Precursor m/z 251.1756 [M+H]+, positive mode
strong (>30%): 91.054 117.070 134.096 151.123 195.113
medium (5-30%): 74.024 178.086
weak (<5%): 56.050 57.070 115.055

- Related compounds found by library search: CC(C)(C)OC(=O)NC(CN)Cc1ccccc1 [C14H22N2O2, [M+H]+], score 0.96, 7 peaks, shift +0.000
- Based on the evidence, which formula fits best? C14H22N2O2
- What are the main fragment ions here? 195.113 C10H15N2O2+, 178.086 C10H12NO2+, 151.123 C9H15N2+, 134.096 C9H12N+, 117.070 C9H9+, 115.055 C9H7+, 91.054 C7H7+, 74.024 C2H4NO2+
- Losses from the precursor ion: C4H8 (butene) to 195.113, C5H8O2 (a Boc group, as isobutene + CO2) to 151.123
- Identify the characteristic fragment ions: 91.054 = benzyl/tropylium
- Annotated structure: CC(C)(C)OC(=O)NCC(N)Cc1ccccc1
- Instrument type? Orbitrap ID-X
- Energy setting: NCE 15/20/60 merged
